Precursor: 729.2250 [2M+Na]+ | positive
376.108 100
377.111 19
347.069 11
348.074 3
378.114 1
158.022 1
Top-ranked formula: C19H16FN3O3. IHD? 13. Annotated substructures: amide; benzene ring; aryl fluoride. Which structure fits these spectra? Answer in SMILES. c1(F)ccc(-n2ccc(=O)c(C(=O)Nc3ccccc3OCC)n2)cc1. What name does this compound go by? N-(2-ethoxyphenyl)-1-(4-fluorophenyl)-4-oxo-1,4-dihydropyridazine-3-carboxamide. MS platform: Bruker timsTOF Pro 2. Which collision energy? 60 eV. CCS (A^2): 259.1.
